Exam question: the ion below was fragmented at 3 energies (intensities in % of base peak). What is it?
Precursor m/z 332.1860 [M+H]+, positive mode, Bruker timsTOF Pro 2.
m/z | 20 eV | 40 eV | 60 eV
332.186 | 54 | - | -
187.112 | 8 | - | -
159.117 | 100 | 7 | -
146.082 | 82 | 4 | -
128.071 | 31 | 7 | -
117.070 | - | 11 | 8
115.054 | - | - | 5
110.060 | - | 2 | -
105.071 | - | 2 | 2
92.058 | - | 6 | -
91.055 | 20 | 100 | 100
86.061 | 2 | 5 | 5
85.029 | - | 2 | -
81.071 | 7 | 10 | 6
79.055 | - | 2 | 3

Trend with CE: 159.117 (C12H15+) dominant early, 91.055 (C7H7+) dominant late.
fragments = 159.117 C12H15+, 146.082 C6H12NO3+, 128.071 C6H10NO2+, 117.070 C9H9+, 91.055 C7H7+, 81.071 C6H9+
formula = C19H25NO4
smiles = c1cccc(C2CCC(C(=O)N3CCOC(CC(=O)O)C3)CC2)c1
name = 2-[4-(4-phenylcyclohexanecarbonyl)morpholin-2-yl]acetic acid
